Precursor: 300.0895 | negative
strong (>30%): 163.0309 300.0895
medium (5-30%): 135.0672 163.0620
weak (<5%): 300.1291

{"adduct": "[M-H]-", "formula": "C14H12FN5O2", "fragments": "163.0620 C7H7N4O-; 135.0672 C6H7N4-", "smiles": "Cc1cc(-c2nnc(NC(=O)c3ccc(F)cc3)o2)n(C)n1", "instrument": "Orbitrap ID-X", "collision_energy": "NCE 20"}
